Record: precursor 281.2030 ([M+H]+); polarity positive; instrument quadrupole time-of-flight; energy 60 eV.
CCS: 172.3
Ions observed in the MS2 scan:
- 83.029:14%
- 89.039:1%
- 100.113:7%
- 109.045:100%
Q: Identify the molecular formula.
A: C16H25FN2O
Q: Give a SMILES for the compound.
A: CCC(NC(=O)C(CC(C)C)NC)c1ccc(F)cc1
